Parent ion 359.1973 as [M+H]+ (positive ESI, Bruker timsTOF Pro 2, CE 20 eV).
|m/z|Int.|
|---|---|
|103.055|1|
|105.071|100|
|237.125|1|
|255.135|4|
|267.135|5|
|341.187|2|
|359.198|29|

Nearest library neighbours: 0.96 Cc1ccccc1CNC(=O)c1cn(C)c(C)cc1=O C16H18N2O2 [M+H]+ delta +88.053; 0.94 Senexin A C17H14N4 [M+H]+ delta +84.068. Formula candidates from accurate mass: C20H26N2O4 (+2.1 ppm), C10H27FN8O3S (-3.0 ppm), C20H26F4O (-5.5 ppm), C15H24F2N6O2 (-8.0 ppm); 54 CHNOPSFCl formulas within 10 ppm. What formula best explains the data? C20H26N2O4. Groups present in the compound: carboxylic acid, amide, lactam, benzene ring. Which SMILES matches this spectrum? Cc1ccc(CN2CC(C(=O)NC3CCC(C(=O)O)CC3)CC2=O)cc1.
